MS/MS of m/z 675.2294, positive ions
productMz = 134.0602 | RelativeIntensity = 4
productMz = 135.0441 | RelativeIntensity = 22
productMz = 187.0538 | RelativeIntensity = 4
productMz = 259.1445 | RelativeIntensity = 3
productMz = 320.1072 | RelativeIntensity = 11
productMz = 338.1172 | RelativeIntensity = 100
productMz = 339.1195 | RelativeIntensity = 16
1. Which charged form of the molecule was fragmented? [2M+H]+
2. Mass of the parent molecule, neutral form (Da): 337.1096
3. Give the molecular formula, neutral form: C15H19N3O4S
4. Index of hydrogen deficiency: 8
5. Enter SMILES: CC(C)c1nc(S(=O)(=O)NCc2cccc(C(=O)O)c2)cn1C
6. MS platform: Bruker timsTOF Pro 2
7. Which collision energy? 20/40/60 eV combined
8. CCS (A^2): 240.3
